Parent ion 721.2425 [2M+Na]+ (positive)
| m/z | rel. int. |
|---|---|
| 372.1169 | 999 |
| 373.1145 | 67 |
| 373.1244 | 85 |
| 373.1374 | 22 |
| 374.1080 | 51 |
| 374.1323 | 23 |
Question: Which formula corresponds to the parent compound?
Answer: C17H20FN3O2S
Question: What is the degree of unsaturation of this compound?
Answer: 9
Question: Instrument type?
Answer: Bruker timsTOF Pro 2
Question: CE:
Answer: 20 eV
Question: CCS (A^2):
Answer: 256.0
